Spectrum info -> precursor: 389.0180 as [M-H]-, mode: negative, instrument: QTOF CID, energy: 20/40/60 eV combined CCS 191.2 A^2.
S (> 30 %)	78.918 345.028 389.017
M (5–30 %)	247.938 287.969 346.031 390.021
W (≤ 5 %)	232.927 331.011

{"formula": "C14H19BrN2O4S", "groups": "carboxylic acid; tertiary amine; sulfonamide; benzene ring; piperidine; aryl bromide", "smiles": "Cc1ccc(Br)cc1S(=O)(=O)NC1CCN(CC(=O)O)CC1", "name": "2-[4-(5-bromo-2-methylbenzenesulfonamido)piperidin-1-yl]acetic acid"}
